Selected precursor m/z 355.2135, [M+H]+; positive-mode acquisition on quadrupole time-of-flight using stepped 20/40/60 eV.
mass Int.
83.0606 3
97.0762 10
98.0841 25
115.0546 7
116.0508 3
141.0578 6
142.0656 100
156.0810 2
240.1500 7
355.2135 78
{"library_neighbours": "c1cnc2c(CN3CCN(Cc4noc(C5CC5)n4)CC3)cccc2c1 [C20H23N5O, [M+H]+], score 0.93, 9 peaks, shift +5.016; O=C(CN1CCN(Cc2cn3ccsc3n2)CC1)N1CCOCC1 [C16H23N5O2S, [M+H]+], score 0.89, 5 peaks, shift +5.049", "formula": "C20H26N4O2", "rdbe": "10", "name": "1-(morpholin-4-yl)-2-{4-[(quinolin-8-yl)methyl]piperazin-1-yl}ethan-1-one", "smiles": "N1(C(=O)CN2CCN(Cc3cccc4cccnc34)CC2)CCOCC1"}
